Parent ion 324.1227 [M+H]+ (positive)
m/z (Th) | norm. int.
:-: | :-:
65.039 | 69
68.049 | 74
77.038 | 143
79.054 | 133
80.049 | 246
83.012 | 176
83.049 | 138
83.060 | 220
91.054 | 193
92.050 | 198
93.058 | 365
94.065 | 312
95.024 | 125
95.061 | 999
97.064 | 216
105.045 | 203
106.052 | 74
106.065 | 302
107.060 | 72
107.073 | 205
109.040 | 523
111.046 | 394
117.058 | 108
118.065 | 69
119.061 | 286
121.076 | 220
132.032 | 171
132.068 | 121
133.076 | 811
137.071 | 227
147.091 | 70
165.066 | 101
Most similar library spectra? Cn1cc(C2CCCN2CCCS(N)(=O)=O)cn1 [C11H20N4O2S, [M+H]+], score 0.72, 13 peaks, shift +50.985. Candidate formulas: C14H18ClN5O2 (+1.6 ppm), C13H23Cl2N3O2 (-4.1 ppm), C9H19Cl2N9 (+4.3 ppm), C8H19F2N3O8 (+4.3 ppm), C17H22FNS2 (-7.3 ppm); 52 CHNOPSFCl formulas within 10 ppm. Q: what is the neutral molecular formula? C14H18ClN5O2. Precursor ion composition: C14H19ClN5O2+. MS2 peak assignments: 133.076 C8H9N2+; 109.040 C5H5N2O+; 95.061 C5H7N2+. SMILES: Cc1n[nH]c(NC(=O)C2CCCOC2c2ccnn2C)c1Cl. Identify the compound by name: (2R,3R)-N-(4-chloro-3-methyl-1H-pyrazol-5-yl)-2-(1-methyl-1H-pyrazol-5-yl)oxane-3-carboxamide. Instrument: Bruker timsTOF Pro 2. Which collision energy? 60 eV. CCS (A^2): 172.9.
